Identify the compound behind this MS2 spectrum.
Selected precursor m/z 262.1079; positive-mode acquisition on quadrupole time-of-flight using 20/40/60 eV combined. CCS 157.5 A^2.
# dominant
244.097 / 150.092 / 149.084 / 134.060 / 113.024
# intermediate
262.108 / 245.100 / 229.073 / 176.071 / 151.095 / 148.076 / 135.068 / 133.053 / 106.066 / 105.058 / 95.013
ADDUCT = [M+H]+
FORMULA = C14H15NO4
SMILES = C(=O)(N1CCc2cc(OC)ccc21)C1(C(=O)O)CC1
